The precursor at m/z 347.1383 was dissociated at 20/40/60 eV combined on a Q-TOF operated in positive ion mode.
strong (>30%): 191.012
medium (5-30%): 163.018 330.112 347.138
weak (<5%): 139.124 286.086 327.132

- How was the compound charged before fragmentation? [M+H]+
- Formula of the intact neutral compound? C16H18F4N2O2
- Any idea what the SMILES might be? NC(=O)CC1CCCN(C(=O)c2ccc(F)cc2C(F)(F)F)CC1
